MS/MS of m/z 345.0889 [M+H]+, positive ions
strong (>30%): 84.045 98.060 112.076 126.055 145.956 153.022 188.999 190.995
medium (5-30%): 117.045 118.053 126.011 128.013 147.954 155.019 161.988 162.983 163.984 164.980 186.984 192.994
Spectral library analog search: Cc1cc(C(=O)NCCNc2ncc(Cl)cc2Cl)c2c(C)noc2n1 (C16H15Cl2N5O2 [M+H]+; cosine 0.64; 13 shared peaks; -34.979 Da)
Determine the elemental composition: C14H18Cl2N4O2
Peak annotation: 188.999 C7H7Cl2N2+, 153.022 C7H6ClN2+, 126.055 C6H8NO2+, 98.060 C5H8NO+, 84.045 C4H6NO+
Write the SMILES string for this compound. Clc1cnc(NCCNC(=O)C2CC(=O)N(CC)C2)c(Cl)c1
Which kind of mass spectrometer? Bruker timsTOF Pro 2
Which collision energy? 60 eV
CCS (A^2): 180.8
